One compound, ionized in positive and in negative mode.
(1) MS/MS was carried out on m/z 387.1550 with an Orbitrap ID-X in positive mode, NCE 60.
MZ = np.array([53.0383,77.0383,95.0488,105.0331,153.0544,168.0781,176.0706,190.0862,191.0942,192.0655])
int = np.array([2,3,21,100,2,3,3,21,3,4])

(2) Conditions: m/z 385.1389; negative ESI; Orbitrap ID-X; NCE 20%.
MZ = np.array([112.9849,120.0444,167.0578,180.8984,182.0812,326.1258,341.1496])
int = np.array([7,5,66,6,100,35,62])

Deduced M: 386.1477 from 387.1550 as [M+H]+; 386.1462 from 385.1389 as [M-H]-.
Suggest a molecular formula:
C20H22N2O6
Which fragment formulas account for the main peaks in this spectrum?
from the [M-H]- precursor, 341.1496 C19H21N2O4-; 326.1258 C18H18N2O4-; 182.0812 C9H12NO3-; 120.0444 C7H6NO-
Enter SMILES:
COc1cc(N2CC(CNC(=O)c3ccccc3)OC2=O)cc(OC)c1OC
